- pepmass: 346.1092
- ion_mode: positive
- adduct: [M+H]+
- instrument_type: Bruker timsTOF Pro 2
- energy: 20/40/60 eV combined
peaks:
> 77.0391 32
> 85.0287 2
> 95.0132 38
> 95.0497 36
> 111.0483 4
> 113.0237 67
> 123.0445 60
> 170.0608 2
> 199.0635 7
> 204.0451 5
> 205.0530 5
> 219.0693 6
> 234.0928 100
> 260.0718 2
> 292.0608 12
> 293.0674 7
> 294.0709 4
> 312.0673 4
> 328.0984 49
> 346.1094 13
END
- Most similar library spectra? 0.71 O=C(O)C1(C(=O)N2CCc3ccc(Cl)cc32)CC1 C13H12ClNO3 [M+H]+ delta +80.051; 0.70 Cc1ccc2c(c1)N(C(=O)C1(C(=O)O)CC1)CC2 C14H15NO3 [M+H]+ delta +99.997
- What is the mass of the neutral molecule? 345.1013
- Determine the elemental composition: C18H16FNO5
- Annotated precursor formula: C18H17FNO5+
- MS2 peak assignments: 328.0984 C18H15FNO4+, 234.0928 C13H13FNO2+, 123.0445 C7H7O2+, 113.0237 C5H5O3+, 95.0132 C5H3O2+
- NEUTRAL_LOSSES: H2O (water) to 328.0984
- Identify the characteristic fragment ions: 77.0391 = phenyl
- Inferred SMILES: COc1ccccc1Oc1ccc(NC(=O)C2(C(=O)O)CC2)cc1F
